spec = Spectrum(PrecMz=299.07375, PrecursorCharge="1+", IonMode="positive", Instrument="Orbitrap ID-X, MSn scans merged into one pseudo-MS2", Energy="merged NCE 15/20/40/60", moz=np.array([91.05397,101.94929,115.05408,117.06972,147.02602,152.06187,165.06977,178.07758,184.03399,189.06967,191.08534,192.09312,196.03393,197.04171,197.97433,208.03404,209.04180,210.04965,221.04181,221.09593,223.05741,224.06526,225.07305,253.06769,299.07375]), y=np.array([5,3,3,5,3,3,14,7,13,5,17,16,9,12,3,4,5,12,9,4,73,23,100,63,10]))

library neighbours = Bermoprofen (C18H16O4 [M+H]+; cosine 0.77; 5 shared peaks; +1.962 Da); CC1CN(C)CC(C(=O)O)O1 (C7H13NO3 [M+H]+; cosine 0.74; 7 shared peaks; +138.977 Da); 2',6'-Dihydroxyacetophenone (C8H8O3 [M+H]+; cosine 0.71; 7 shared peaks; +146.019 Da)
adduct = [M+H]+
formula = C17H14O3S
fragments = 253.06769 C16H13OS+; 225.07305 C15H13S+; 224.06526 C15H12S+; 223.05741 C15H11S+; 192.09312 C15H12+; 191.08534 C15H11+; 184.03399 C12H8S+; 165.06977 C13H9+
rdbe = 11
class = Organoheterocyclic compounds > Benzothiepins > Dibenzothiepins
name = zaltoprofen
smiles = CC(C(=O)O)c1ccc2c(c1)CC(=O)c1ccccc1S2
